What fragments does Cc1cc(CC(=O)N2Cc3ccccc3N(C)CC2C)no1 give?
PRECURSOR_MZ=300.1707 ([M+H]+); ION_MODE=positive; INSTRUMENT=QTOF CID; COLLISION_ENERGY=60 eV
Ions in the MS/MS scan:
mzs = np.array([144.081, 145.087, 123.056, 96.045, 91.055, 118.066, 130.065, 134.097, 120.081, 106.066, 132.081, 131.073, 121.088, 117.058, 161.108, 148.112])
intensities = np.array([100, 66, 29, 24, 19, 19, 15, 14, 14, 13, 12, 8, 7, 6, 6, 5])
